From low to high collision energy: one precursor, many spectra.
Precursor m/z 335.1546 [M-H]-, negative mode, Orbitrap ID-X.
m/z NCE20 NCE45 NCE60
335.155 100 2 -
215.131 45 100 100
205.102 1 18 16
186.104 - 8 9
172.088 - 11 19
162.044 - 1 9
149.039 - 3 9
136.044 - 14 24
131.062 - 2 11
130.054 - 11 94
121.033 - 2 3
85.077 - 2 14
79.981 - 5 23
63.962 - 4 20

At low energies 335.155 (C16H23N4O2S-) dominates the spectrum; 215.131 (C12H15N4-) does so at high energies.
Q: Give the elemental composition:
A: C16H24N4O2S
Q: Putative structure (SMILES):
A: CCCCS(=O)(=O)N1CCN(Cc2nc3ccccc3[nH]2)CC1
